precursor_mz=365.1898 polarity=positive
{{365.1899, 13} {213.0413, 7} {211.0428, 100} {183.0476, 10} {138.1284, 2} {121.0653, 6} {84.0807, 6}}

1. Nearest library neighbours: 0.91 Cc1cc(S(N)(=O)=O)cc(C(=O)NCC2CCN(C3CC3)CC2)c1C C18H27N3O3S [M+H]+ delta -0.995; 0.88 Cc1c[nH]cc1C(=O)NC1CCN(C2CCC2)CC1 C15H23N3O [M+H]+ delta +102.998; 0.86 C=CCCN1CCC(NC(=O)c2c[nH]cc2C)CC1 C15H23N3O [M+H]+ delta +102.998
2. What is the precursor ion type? [M+H]+
3. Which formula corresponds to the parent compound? C19H28N2O3S
4. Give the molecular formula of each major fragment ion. 211.0428 C10H11O3S+; 183.0476 C9H11O2S+; 121.0653 C8H9O+; 84.0807 C5H10N+
5. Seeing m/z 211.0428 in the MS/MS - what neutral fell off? C9H18N2
6. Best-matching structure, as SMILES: Cc1cc(S(C)(=O)=O)cc(C(=O)N2CCCCC2C2CCNC2)c1C
7. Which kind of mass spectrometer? Bruker timsTOF Pro 2
8. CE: 40 eV
9. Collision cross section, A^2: 194.2
